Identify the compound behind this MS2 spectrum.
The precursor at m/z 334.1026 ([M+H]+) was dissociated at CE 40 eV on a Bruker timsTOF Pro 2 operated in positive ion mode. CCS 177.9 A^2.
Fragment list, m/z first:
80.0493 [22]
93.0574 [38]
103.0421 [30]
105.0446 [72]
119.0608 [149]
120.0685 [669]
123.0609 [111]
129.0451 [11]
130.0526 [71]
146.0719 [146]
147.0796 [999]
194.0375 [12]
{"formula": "C16H16FN3O2S", "name": "1-(3-fluoro-4-methylphenyl)-N-(6-methyl-1H-indazol-5-yl)methanesulfonamide", "smiles": "c12cc(C)c(NS(=O)(=O)Cc3ccc(C)c(F)c3)cc1cn[nH]2"}
